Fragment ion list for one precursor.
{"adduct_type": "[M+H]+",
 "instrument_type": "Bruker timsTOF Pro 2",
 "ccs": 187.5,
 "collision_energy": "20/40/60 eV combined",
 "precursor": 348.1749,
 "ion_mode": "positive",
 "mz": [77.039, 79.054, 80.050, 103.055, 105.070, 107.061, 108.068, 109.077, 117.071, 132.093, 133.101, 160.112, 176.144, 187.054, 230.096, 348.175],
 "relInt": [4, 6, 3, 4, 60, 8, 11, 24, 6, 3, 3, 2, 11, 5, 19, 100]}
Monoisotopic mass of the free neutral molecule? 347.1667. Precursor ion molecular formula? C18H26N3O2S+. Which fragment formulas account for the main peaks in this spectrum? 109.077 C6H9N2+, 108.068 C6H8N2+, 105.070 C8H9+. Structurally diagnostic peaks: 77.039 = phenyl. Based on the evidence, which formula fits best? C18H25N3O2S. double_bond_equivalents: 8. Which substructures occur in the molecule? tertiary amine; benzene ring; pyrazole. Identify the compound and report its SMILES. Cc1ccc(CCCN2CCS(=O)(=O)CC2c2cnn(C)c2)cc1.
